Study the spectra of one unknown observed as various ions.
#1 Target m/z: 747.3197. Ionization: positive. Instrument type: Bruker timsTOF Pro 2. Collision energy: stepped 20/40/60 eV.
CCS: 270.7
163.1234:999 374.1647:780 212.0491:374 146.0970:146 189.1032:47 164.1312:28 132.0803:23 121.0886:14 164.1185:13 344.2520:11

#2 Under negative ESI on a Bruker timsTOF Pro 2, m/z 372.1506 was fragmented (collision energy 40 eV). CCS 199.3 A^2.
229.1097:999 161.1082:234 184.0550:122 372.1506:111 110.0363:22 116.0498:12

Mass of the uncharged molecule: 373.1562 from 747.3197 as [2M+H]+; 373.1579 from 372.1506 as [M-H]-.
Neutral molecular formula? C18H23N5O2S
Formula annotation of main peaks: from the [2M+H]+ precursor, 374.1647 C18H24N5O2S+; 212.0491 C8H10N3O2S+; 189.1032 C11H13N2O+; 163.1234 C10H15N2+; 146.0970 C10H12N+
Top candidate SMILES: O=C(Nc1nnc(C2CCOCC2)s1)N1CCN(C)c2ccccc2C1
